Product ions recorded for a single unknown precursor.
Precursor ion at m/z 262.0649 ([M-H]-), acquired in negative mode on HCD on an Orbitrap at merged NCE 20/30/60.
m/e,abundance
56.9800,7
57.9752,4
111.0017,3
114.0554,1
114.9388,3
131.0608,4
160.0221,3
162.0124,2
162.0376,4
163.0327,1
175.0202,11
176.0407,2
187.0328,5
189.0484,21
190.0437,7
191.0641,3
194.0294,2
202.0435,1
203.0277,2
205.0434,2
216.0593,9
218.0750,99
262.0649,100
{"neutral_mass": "263.0728", "precursor_ion": "C12H12N3O2S-", "fragments": "218.0750 C11H12N3S-, 216.0593 C11H10N3S-, 191.0641 C10H11N2S-, 190.0437 C9H8N3S-, 189.0484 C10H9N2S-, 187.0328 C10H7N2S-, 175.0202 C8H5N3S-, 160.0221 C9H6NS-", "neutral_losses": "CO2 (carbon dioxide) to 218.0750; CH2O2 (formic acid (or H2O + CO)) to 216.0593; C2H5NO2 (glycine) to 187.0328", "formula": "C12H13N3O2S", "rdbe": "8", "groups": "carboxylic acid; thiophene; pyrimidine", "smiles": "c12sc3ncnc(NCC(=O)O)c3c1CCCC2"}
